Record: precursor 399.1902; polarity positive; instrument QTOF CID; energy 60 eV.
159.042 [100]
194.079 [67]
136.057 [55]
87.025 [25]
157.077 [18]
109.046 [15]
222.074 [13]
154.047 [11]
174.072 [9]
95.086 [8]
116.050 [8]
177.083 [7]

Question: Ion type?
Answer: [M+H]+
Question: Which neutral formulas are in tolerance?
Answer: C20H25F3N2O3 (+3.0 ppm), C19H36Cl2O2S (+4.1 ppm), C21H31ClO5 (-7.7 ppm), C19H31N2O3PS (+9.1 ppm); 97 CHNOPSFCl formulas within 10 ppm
Question: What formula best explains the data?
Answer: C20H25F3N2O3
Question: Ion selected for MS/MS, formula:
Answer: C20H26F3N2O3+
Question: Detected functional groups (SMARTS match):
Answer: amide; lactam; benzene ring; trifluoromethyl
Question: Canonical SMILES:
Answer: C(C)C1(C(=O)NC2CC(=O)N(Cc3ccccc3C(F)(F)F)C2)CCOCC1
